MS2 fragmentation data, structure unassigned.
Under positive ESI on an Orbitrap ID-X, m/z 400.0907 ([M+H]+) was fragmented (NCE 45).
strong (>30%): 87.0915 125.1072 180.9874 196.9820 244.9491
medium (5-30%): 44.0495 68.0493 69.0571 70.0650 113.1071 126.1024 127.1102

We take [M+H]+, so the intact neutral weighs 400.0907 - 1.0073 = 399.0834 Da.
We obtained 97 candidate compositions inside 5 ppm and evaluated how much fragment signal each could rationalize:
C16H22N3O3PS2 -1.5 ppm, 92%
C10H21F3N3O6PS -1.6 ppm, 100%
C17H22ClN3O2S2 -1.9 ppm, 100%
C14H14FN5O8 +2.0 ppm, 84%
Candidate C17H22ClN3O2S2 preferred (-1.9 ppm, RDBE 8); candidates such as C10H21F3N3O6PS achieve the same coverage only with more heteroatom kinds.
Observed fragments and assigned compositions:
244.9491 C9H6ClO2S2+, loss of C8H17N3
180.9874 C9H6ClS+, loss of C8H17N3O2S
125.1072 C7H13N2+, loss of C10H10ClNO2S2
87.0915 C4H11N2+, loss of C13H12ClNO2S2
69.0571 C4H7N+, loss of C13H16ClN2O2S2
Pieces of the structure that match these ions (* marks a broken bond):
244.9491 *S(=O)(=O)c1c(C)sc2ccc(Cl)cc12
180.9874 *c1c(C)sc2ccc(Cl)cc12
87.0915 *N1CCNCC1
69.0571 *C1CCN(*)C1
The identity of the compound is Cc1sc2ccc(Cl)cc2c1S(=O)(=O)N1CCC(N2CCNCC2)C1, formula C17H22ClN3O2S2.
